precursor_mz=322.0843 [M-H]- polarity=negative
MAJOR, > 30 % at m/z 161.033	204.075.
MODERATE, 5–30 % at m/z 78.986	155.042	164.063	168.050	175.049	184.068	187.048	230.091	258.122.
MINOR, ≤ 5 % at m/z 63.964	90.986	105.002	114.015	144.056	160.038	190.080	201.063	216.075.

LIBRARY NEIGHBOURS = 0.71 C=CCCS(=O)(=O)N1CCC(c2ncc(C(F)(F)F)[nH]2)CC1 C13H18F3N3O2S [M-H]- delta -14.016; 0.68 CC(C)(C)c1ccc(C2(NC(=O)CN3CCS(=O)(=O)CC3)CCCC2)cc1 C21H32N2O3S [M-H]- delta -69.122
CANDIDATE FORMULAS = C12H16F3N3O2S (+0.1 ppm), C15H15F2N3OS (+3.7 ppm), C8H12F3N9S (+8.4 ppm), C13H15FN5O2P (-9.8 ppm); 64 CHNOPSFCl formulas within 10 ppm
FORMULA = C12H16F3N3O2S
SMILES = c1cc(C(F)(F)F)cnc1NCCN1CCS(=O)(=O)CC1
INSTRUMENT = Bruker timsTOF Pro 2
COLLISION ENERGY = 40 eV
CCS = 169.2
